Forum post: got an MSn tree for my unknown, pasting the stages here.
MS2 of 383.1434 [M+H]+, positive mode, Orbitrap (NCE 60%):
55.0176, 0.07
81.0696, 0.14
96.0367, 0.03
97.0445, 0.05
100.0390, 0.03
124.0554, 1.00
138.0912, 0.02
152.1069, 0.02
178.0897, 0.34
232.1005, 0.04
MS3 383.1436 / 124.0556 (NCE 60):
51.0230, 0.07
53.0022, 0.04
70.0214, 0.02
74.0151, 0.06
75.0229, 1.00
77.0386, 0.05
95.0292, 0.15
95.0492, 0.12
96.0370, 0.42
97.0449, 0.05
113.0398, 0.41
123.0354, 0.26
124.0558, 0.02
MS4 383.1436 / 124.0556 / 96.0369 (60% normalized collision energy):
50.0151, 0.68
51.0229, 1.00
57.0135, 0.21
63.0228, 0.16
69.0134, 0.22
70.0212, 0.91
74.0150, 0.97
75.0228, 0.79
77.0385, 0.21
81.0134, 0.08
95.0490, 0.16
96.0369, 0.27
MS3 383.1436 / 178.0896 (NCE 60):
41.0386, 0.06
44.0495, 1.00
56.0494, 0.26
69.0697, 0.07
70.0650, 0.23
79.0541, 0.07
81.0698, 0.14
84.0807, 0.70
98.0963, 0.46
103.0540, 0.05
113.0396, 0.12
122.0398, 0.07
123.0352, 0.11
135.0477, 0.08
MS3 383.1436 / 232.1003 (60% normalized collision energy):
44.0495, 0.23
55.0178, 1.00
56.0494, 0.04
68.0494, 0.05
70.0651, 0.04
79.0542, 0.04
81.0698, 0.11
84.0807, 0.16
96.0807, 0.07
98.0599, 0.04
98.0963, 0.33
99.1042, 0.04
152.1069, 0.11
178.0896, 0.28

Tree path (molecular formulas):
C18H24FN2O4S+, minus C11H17NO4S gives C7H7FN+, minus CH2N gives C6H5F+
C18H24FN2O4S+, minus C11H8FNO2 gives C7H16NO2S+
C18H24FN2O4S+, minus C8H6FNO gives C10H18NO3S+
formula: C18H23FN2O4S
smiles: CS(=O)(=O)CC1CCCN(C(=O)C2CC(=O)N(c3cccc(F)c3)C2)C1
